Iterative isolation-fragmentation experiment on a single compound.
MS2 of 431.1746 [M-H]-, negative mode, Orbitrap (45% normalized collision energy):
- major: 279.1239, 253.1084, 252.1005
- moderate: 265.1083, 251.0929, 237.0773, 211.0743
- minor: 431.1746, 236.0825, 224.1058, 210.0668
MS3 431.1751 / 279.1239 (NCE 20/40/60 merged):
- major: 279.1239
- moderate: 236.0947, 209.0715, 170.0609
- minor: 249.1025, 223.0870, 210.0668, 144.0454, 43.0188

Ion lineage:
C21H27N4O4S-, minus C5H12O3S gives C16H15N4O-
Q: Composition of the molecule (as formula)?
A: C21H28N4O4S
Q: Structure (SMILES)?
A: COCCOc1cc2nccc(Nc3n[nH]c(C)c3C)c2cc1S(=O)(=O)C(C)(C)C
Q: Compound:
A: RIP2 kinase inhibitor 2
